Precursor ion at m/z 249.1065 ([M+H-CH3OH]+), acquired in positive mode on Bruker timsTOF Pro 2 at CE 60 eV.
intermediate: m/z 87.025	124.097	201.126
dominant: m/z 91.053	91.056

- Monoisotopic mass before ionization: 280.1245
- What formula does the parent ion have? C13H17N2OS+
- Main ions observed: 91.056 C4H11S+; 91.053 C7H7+; 87.025 C4H7S+
- Give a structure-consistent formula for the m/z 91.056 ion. C4H11S+
- Loss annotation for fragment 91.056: C9H6N2O
- Diagnostic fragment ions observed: 91.053 = benzyl/tropylium
- Formula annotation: C14H20N2O2S
- Determine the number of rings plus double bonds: 6
- Groups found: methoxy, urea, thioether, benzene ring
- Deduced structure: c1cc(CNC(=O)N2CCSCC2)ccc1COC
- Identity: N-{[4-(methoxymethyl)phenyl]methyl}thiomorpholine-4-carboxamide
